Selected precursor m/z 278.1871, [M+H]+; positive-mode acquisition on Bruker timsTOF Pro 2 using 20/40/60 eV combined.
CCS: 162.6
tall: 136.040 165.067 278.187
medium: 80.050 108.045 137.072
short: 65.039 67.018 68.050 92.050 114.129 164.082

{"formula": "C15H23N3O2", "groups": "amide; long alkyl chain", "smiles": "Cc1nn(C)c(=O)c(C(=O)N2CCCCCCC2)c1C"}
